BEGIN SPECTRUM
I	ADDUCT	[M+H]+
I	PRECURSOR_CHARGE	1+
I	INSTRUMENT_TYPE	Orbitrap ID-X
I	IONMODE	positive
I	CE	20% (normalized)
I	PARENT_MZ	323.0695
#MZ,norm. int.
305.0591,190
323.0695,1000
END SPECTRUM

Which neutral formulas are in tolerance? C17H11ClN4O (+0.3 ppm), C20H12F2S (-1.7 ppm), C14H11F5O3 (-1.9 ppm), C12H11ClF4N4 (+4.3 ppm); 48 CHNOPSFCl formulas within 5 ppm. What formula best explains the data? C17H11ClN4O. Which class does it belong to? Organoheterocyclic compounds > Indoles and derivatives > Pyridoindoles. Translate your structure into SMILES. O=C(Nc1cc(Cl)cc2c1[nH]c1cnccc12)c1cccnc1.
